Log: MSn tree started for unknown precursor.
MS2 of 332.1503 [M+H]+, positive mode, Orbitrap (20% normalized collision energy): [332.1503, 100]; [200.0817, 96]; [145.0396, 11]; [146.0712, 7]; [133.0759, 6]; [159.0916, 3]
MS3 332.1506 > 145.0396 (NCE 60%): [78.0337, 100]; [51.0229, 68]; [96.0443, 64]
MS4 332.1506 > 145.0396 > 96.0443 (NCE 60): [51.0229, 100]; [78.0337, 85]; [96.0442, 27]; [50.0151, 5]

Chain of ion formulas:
C19H18N5O+ -(C11H13N3)-> C8H5N2O+
{"formula": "C19H17N5O", "smiles": "Cc1nc2ccccc2n1C1CN(c2cc(=O)n3ccccc3n2)C1"}
